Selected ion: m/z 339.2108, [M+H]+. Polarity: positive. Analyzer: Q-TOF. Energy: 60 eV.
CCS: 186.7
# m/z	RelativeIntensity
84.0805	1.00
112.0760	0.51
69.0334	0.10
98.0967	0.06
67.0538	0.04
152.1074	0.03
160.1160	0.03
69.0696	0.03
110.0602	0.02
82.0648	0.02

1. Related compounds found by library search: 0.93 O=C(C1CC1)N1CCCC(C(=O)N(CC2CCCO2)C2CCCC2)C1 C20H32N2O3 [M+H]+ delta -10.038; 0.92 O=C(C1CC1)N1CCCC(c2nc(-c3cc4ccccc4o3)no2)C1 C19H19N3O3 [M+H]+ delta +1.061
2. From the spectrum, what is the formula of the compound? C18H30N2O2S
3. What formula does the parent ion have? C18H31N2O2S+
4. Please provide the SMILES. CCSC1CCC(N(C)C(=O)C2CCCN(C(=O)C3CC3)C2)C1
